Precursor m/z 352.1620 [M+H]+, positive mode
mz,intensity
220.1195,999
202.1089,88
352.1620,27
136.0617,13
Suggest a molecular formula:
C15H21N5O5
Which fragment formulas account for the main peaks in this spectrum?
220.1195 C10H14N5O+; 202.1089 C10H12N5+
Which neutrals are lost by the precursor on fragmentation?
C5H8O4 (an anhydropentose) to 220.1195
SMILES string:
OCC1OC(n2cnc3c(NC4CCCC4O)ncnc32)C(O)C1O
Compound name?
N-2-Hydroxycyclopentyladenosine
Which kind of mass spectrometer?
Orbitrap ID-X
Which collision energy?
NCE 30%
